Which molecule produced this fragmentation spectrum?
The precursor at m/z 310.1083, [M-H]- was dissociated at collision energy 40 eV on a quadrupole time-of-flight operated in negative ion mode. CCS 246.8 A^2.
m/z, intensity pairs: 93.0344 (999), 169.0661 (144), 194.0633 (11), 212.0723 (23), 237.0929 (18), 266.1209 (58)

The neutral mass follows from [M-H]- as 310.1083 + 1.0073 = 311.1156 Da.
The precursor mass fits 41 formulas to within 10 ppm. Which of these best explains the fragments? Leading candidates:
C18H17NO4 -0.6 ppm, 100%
C8H15F2N7O4 +0.7 ppm, 100%
C12H18N5O3P +2.7 ppm, 100%
C11H17N7O2S -2.8 ppm, 100%
C11H14FN7O3 +4.4 ppm, 100%
Tied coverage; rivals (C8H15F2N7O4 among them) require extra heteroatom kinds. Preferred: C18H17NO4, -0.6 ppm, RDBE 11.
My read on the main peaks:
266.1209 C17H16NO2-, loss of carbon dioxide (CO2)
169.0661 C12H9O-, loss of C6H7NO3
93.0344 C6H5O-, loss of C12H11NO3
Give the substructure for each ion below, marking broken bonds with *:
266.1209 *C1CCN(C(=O)c2cccc(Oc3ccccc3)c2)C1
169.0661 *c1cccc(Oc2ccccc2)c1
93.0344 *Oc1ccccc1
The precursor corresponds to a C18H17NO4 species with structure O=C(O)C1CCN(C(=O)c2cccc(Oc3ccccc3)c2)C1.
